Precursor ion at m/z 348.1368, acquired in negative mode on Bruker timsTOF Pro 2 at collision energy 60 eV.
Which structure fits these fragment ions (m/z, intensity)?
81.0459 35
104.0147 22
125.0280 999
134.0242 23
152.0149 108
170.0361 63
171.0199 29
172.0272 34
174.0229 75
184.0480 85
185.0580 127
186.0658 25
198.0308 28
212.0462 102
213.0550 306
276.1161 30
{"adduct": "[M-H]-", "neutral_mass": "349.1438", "precursor_ion": "C17H19FN3O4-", "fragments": "212.0462 C11H6N3O2-; 152.0149 C7H3FNO2-; 125.0280 C6H4FNO-", "formula": "C17H20FN3O4", "rdbe": "9", "groups": "carboxylic acid, amide, benzene ring, pyrazole, aryl fluoride", "smiles": "Cc1nn(C(C)C)cc1C(=O)Nc1ccc(OC(C)C(=O)O)c(F)c1"}
